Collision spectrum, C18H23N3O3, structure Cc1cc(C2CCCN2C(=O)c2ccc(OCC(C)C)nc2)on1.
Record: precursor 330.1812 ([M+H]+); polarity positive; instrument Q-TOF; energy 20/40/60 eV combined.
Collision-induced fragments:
strong (>30%): 122.0239 274.1194
medium (5-30%): 70.0654 94.0289 112.0760 124.0760 136.0760 153.1022 330.1823
weak (<5%): 96.0812 191.0815
CCS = 181.4
